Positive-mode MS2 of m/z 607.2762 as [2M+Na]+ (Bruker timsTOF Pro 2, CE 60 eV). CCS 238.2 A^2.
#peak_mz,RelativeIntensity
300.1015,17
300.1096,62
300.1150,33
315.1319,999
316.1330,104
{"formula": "C15H20N2O4"}
